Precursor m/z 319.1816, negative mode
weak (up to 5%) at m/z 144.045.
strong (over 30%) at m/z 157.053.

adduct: [M-H]-
formula: C21H24N2O
smiles: CC(C)(C)C(NCc1cc2ccccc2[nH]c1=O)c1ccccc1
instrument: Bruker timsTOF Pro 2
collision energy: 60 eV
ccs: 182.4
